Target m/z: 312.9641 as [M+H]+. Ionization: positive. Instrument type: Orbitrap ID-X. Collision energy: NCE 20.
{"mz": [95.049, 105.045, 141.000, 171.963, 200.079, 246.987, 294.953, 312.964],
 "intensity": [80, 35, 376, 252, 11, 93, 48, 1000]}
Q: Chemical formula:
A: C11H9BrN2O2S
Q: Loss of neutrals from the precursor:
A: H2O (water) to 294.953
Q: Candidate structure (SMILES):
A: O=S(=O)(Nc1ccc(Br)cn1)c1ccccc1
